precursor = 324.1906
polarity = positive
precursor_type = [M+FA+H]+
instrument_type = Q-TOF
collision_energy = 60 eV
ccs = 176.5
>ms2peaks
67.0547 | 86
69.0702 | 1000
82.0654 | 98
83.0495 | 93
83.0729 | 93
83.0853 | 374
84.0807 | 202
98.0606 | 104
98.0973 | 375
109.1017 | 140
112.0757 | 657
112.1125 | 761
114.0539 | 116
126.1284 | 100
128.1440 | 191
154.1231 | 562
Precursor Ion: C16H26N3O4+
Fragments: 154.1231 C9H16NO+, 112.1125 C7H14N+, 112.0757 C6H10NO+, 98.0973 C6H12N+, 69.0702 C5H9+
Formula: C15H23N3O2
Groups: amide, imidazole
Smiles: Cn1cncc1CCC(=O)NCC12CCCC1OCC2
